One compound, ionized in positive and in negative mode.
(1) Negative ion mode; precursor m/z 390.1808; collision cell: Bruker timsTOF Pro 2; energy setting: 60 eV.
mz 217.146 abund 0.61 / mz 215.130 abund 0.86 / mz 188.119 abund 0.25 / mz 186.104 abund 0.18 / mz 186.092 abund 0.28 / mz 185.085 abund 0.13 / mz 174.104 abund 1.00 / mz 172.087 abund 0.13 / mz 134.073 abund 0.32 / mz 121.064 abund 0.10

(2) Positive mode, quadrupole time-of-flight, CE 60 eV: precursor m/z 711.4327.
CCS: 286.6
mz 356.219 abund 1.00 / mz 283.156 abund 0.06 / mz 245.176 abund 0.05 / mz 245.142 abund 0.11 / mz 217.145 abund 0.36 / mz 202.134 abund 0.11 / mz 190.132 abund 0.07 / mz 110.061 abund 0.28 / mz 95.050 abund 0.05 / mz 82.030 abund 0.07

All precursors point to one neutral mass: 355.2114 from 390.1808 as [M+Cl]-; 355.2127 from 711.4327 as [2M+H]+.
{"formula": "C18H25N7O", "fragments": "from the [M+Cl]- precursor, 217.146 C12H17N4-; 215.130 C12H15N4-; 188.119 C11H14N3-; 174.104 C10H12N3-; 134.073 C7H8N3-", "smiles": "C1(C2CC2)CN(C(=O)c2c(C)nnn2CC)CC1c1nc(C2CC2)n[nH]1"}
